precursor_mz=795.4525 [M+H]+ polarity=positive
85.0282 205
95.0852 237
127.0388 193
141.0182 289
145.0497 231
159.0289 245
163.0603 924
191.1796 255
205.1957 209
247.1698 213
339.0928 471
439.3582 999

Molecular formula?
C42H66O14
What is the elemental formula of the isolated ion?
C42H67O14+
How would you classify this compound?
Terpene glycosides
Predicted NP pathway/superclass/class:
Terpenoids / Triterpenoids / Oleanane triterpenoids
Structural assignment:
CC1(C)CCC2(C(=O)O)CCC3(C)C(=CCC4C5(C)CCC(OC6OC(C(=O)O)C(O)C(OC7OC(CO)C(O)C(O)C7O)C6O)C(C)(C)C5CCC43C)C2C1
What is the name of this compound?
Calenduloside G
What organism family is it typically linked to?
Araliaceae
Instrument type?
Orbitrap ID-X
CE:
merged NCE 15/20/60
